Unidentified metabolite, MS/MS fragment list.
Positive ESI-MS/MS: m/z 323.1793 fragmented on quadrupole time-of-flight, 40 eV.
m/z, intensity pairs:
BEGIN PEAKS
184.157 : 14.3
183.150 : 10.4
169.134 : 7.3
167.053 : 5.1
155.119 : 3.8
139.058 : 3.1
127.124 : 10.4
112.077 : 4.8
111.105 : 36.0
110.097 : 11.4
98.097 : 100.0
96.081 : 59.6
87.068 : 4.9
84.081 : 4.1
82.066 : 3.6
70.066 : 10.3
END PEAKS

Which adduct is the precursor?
[M+H]+
What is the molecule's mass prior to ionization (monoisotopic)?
322.1715
What's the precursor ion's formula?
C17H27N2O2S+
Formula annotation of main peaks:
184.157 C10H20N2O+, 183.150 C10H19N2O+, 127.124 C7H15N2+, 111.105 C7H13N+, 110.097 C7H12N+, 98.097 C6H12N+, 96.081 C6H10N+, 70.066 C4H8N+
What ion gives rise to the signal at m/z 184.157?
C10H20N2O+
Neutral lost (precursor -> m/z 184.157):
C7H7OS
Which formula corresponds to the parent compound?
C17H26N2O2S
Equivalents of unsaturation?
6
Which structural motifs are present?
amide; tertiary amine; thioether; benzene ring; piperidine
In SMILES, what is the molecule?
CSc1ccc(OC(C)C(=O)NCC2CCCN(C)C2)cc1
